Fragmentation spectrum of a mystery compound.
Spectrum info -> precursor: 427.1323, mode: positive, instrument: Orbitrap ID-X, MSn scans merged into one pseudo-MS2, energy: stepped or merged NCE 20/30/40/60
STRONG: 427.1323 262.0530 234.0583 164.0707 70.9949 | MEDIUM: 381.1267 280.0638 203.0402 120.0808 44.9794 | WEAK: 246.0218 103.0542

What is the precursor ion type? [M+H]+
What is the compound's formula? C22H22N2O5S
Output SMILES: COc1cccc(-c2nc(CC(=O)NC(Cc3ccccc3)C(=O)O)cs2)c1OC
